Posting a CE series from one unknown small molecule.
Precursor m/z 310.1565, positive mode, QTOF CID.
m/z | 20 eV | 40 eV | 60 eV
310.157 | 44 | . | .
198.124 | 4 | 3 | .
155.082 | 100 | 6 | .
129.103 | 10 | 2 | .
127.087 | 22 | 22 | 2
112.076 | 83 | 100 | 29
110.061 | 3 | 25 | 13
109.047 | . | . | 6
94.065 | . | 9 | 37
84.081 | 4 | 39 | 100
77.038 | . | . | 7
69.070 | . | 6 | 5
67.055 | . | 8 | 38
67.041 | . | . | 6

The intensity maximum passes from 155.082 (C7H11N2O2+) at low energy to 84.081 (C5H10N+) at high energy.
1. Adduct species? [M+H]+
2. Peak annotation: 155.082 C7H11N2O2+; 129.103 C6H13N2O+; 127.087 C6H11N2O+; 112.076 C6H10NO+; 110.061 C6H8NO+; 94.065 C6H8N+; 84.081 C5H10N+; 67.055 C5H7+
3. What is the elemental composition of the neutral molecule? C15H20FN3O3
4. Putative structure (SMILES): NC(=O)C1CCN(C(=O)NCCOc2ccc(F)cc2)CC1
